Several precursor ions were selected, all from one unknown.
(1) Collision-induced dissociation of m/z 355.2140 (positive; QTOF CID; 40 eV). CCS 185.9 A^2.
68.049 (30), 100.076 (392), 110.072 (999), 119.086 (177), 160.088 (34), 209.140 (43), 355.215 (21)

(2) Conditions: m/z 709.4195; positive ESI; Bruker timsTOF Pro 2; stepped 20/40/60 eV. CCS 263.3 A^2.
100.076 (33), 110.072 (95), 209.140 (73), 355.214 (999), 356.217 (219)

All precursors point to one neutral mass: 354.2067 from 355.2140 as [M+H]+; 354.2061 from 709.4195 as [2M+H]+.
{"formula": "C20H26N4O2", "fragments": "from the [2M+H]+ precursor, 355.214 C20H27N4O2+; 209.140 C10H17N4O+; 110.072 C5H8N3+; 100.076 C5H10NO+", "smiles": "COC1CC(c2nnc3n2CCC3)N(C(=O)Cc2cc(C)ccc2C)C1"}
